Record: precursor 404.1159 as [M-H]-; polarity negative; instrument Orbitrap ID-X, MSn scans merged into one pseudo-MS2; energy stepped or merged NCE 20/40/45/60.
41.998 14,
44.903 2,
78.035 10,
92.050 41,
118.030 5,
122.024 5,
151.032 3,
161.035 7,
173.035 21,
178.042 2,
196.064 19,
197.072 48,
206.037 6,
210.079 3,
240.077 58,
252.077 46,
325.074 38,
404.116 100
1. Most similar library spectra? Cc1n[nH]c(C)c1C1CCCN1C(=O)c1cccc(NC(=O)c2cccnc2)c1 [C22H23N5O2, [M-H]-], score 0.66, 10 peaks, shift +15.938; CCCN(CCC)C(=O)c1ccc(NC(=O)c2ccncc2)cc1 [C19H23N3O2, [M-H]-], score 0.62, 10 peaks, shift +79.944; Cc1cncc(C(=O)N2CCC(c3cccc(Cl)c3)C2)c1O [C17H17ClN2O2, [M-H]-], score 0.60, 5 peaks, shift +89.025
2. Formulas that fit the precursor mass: C21H24FNO2S2 (-0.2 ppm), C20H20FNO7 (+2.0 ppm), C23H20ClN3O2 (-3.0 ppm), C23H19NO6 (+4.8 ppm); 75 CHNOPSFCl formulas within 5 ppm
3. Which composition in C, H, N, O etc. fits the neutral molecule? C23H20ClN3O2
4. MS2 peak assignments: 252.077 C14H10N3O2-; 240.077 C13H10N3O2-; 197.072 C12H9N2O-
5. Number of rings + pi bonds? 15
6. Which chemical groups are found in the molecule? amide; benzene ring; pyridine; aryl chloride
7. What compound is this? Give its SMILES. O=C(NCC1(c2ccc(Cl)cc2)CC1)c1ccc(NC(=O)c2ccncc2)cc1
